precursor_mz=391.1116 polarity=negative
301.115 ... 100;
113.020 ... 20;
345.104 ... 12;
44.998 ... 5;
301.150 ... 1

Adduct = [M+HCOO]-
Formula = C18H16F2N2O3
Groups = amide; carbamate; benzene ring; aryl fluoride
Smiles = Cc1ccc(N2CC(CNC(=O)c3c(F)cccc3F)OC2=O)cc1
Instrument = Orbitrap ID-X
Collision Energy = NCE 15%
